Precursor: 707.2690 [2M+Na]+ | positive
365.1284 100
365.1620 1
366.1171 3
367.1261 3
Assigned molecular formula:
C19H22N2O2S
MS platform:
Bruker timsTOF Pro 2
CE:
40 eV
CCS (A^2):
248.1
